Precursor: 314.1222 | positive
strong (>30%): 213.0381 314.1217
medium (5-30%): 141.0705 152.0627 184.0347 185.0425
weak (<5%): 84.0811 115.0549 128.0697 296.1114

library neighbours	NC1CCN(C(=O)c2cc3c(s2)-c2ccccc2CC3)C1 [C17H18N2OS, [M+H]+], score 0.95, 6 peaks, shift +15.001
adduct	[M+H]+
formula	C18H19NO2S
fragments	213.0381 C13H9OS+; 185.0425 C12H9S+; 184.0347 C12H8S+
groups	amide, alcohol, benzene ring, piperidine, thiophene
smiles	c1ccc2c(c1)-c1sc(C(=O)N3CCC(O)CC3)cc1CC2
instrument	Bruker timsTOF Pro 2
collision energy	20/40/60 eV combined
